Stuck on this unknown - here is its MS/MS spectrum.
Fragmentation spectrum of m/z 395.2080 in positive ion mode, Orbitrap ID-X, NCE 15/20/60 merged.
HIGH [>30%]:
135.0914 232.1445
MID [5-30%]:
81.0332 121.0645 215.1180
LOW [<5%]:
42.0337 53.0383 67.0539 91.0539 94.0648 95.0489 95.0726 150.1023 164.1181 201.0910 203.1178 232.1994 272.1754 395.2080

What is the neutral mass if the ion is [M+H]+? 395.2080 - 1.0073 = 394.2007 Da.
5 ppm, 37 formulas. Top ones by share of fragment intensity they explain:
C22H26N4O3 +0.6 ppm, 100%
C15H26N10OS -1.1 ppm, 100%
C19H27FN4O4 -2.3 ppm, 100%
C17H27ClN8O +2.8 ppm, 100%
Equal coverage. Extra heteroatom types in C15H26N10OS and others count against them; C22H26N4O3 stands (+0.6 ppm, RDBE 12).
With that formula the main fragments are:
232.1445 C13H18N3O+, loss of C9H9NO2
215.1180 C13H15N2O+, loss of C9H12N2O2
135.0914 C8H11N2+, loss of C14H16N2O3
121.0645 C8H9O+, loss of C14H18N4O2; methoxybenzyl
81.0332 C5H5O+, loss of C17H22N4O2
Structural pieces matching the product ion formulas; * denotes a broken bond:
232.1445 *N(Cc1ccco1)Cc1nn(C)c2c1CCC2
135.0914 *Cc1nn(C)c2c1CCC2
121.0645 *Cc1ccc(OC)cc1
81.0332 *Cc1ccco1
Record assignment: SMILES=COc1ccc(CNC(=O)N(Cc2ccco2)Cc2nn(C)c3c2CCC3)cc1; formula=C22H26N4O3
